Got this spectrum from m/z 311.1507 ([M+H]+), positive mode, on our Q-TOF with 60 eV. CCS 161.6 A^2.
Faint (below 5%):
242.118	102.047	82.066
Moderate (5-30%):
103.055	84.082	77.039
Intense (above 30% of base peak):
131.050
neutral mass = 310.1430
precursor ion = C17H19N4O2+
fragments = 131.050 C9H7O+, 103.055 C8H7+, 84.082 C5H10N+
diagnostic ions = 77.039 = phenyl
formula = C17H18N4O2
rdbe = 11
groups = amide; benzene ring; pyrrolidine; furan
smiles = O=C(Cc1coc2ccccc12)N1CCCC1Cn1cncn1
